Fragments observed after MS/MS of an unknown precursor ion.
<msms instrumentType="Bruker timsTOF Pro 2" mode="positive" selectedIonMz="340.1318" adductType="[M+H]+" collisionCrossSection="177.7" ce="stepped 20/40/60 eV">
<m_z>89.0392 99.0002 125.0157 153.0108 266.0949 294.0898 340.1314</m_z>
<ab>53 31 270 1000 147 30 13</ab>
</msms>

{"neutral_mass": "339.1237", "precursor_ion": "C17H23ClNO4+", "fragments": "266.0949 C14H17ClNO2+; 153.0108 C8H6ClO+; 125.0157 C7H6Cl+", "neutral_losses": "C3H6O2 (C3H6O2 (methyl acetate or propionic acid)) to 266.0949", "diagnostic_ions": "125.0157 = chlorobenzyl", "formula": "C17H22ClNO4", "rdbe": "7", "groups": "ester, amide, benzene ring, aryl chloride", "smiles": "CCOC(=O)C(NC(=O)c1ccc(C)cc1Cl)C1CCOCC1"}
